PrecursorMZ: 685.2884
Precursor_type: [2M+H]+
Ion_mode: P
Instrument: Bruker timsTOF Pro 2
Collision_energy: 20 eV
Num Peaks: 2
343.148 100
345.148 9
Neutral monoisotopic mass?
342.1402
Suggest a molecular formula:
C19H22N2O2S
